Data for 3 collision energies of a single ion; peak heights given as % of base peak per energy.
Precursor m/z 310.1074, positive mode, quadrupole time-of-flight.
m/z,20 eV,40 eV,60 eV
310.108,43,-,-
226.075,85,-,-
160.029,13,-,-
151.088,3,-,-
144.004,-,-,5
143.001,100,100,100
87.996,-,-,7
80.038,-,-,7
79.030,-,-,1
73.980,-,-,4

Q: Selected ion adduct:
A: [M+H]+
Q: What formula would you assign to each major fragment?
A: 226.075 C10H13ClN3O+; 160.029 C5H7ClN3O+; 143.001 C5H4ClN2O+
Q: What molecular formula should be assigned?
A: C13H16ClN5O2
Q: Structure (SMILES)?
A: Cn1cc(Cl)c(C(=O)NC2CCCC2Oc2cn[nH]c2)n1
Q: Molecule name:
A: 4-chloro-1-methyl-N-[(1S,2R)-2-(1H-pyrazol-4-yloxy)cyclopentyl]-1H-pyrazole-3-carboxamide
